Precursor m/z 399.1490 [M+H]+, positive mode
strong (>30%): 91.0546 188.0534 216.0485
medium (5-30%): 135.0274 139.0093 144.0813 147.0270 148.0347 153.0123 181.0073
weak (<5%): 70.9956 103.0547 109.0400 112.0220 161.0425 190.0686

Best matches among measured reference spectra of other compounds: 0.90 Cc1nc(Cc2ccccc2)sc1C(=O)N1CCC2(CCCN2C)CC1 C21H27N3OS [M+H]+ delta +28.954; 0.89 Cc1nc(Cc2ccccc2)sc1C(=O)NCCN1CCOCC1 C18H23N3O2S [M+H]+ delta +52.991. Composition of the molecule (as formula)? C20H22N4O3S. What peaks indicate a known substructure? 91.0546 = benzyl/tropylium. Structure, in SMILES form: C(=O)(c1sc(Cc2ccccc2)nc1C)N1CC(O)CC1c1nnc(CC)o1. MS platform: Bruker timsTOF Pro 2. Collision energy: 60 eV. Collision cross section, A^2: 194.9.
